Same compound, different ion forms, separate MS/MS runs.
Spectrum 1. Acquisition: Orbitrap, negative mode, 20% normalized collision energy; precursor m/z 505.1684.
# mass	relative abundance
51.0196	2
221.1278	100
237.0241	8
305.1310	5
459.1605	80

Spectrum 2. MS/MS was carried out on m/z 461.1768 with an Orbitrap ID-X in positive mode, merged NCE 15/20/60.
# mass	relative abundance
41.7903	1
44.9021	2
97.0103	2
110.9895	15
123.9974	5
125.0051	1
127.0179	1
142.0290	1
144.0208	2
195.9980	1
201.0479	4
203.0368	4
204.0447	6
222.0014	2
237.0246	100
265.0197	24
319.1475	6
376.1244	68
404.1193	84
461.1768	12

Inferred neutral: 460.1702 from 505.1684 as [M+HCOO]-; 460.1695 from 461.1768 as [M+H]+
Q: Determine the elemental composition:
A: C23H29ClN4O2S
Q: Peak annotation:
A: from the [M+H]+ precursor, 404.1193 C20H23ClN3O2S+; 376.1244 C19H23ClN3OS+; 265.0197 C12H10ClN2OS+; 237.0246 C11H10ClN2S+; 110.9895 C5H3OS+
Q: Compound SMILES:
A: Cc1ncc(Cl)cc1NCc1ccc(C(=O)NC(CC2CCCC2)C(=O)NC2CC2)s1
